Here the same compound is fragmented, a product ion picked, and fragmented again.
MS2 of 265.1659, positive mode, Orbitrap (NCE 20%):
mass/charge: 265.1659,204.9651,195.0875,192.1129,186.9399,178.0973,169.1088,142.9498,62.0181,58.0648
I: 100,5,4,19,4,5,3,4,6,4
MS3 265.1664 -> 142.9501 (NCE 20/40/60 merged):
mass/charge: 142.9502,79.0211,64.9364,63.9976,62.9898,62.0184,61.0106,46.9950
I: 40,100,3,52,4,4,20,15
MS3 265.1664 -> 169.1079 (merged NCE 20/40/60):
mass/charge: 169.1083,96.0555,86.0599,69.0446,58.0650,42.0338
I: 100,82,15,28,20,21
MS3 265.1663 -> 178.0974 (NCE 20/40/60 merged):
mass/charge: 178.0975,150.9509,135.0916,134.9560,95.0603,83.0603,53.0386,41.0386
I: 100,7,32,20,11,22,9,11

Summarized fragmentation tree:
C13H21N4O2+ -(C6H8O)-> C7H13N4O+
C13H21N4O2+ -(C4H9NO)-> C9H12N3O+
{"adduct": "[M+H]+", "formula": "C13H20N4O2", "smiles": "n1(CC(=O)N(C)C)cc(NC(=O)C2CC2(C)C)cn1"}
